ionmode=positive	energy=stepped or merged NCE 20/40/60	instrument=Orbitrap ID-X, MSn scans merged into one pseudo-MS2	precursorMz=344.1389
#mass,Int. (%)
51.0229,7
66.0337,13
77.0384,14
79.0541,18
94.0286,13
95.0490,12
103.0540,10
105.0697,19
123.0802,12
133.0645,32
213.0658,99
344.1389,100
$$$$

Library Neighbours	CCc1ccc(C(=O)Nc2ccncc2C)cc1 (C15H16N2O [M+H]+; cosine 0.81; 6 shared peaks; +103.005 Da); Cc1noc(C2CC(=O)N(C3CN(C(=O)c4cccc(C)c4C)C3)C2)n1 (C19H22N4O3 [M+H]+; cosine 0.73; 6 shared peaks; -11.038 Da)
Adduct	[M+H]+
Candidate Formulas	C13H27ClFN3S2 (-0.8 ppm), C16H18ClN7 (+1.2 ppm), C21H17N3O2 (-1.3 ppm), C14H22FN5S2 (+4.5 ppm); 31 CHNOPSFCl formulas within 5 ppm
Formula	C21H17N3O2
Fragments	133.0645 C9H9O+, 105.0697 C8H9+, 103.0540 C8H7+, 79.0541 C6H7+, 77.0384 C6H5+
Diagnostic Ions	77.0384 = phenyl
Groups	amide; benzene ring; pyridine
Name	3,5-dimethyl-N-[4-([1,3]oxazolo[4,5-b]pyridin-2-yl)phenyl]benzamide
Smiles	Cc1cc(C)cc(C(=O)Nc2ccc(-c3nc4ncccc4o3)cc2)c1
